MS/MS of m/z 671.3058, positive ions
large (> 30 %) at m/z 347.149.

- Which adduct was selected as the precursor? [2M+Na]+
- Formula: C18H20N4O2
- Main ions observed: 347.149 C18H20N4NaO2+
- Which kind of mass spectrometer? Bruker timsTOF Pro 2
- Collision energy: 20/40/60 eV combined
- Collision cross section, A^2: 249.2
